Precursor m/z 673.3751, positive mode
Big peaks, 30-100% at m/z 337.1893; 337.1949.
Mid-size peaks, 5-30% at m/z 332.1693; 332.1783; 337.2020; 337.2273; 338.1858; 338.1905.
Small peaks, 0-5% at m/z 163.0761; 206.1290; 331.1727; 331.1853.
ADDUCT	[2M+H]+
FORMULA	C18H25FN2O3
SMILES	COc1cc(CNC(=O)C2(F)CCNC2)ccc1OC1CCCC1
INSTRUMENT	Bruker timsTOF Pro 2
COLLISION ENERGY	20 eV
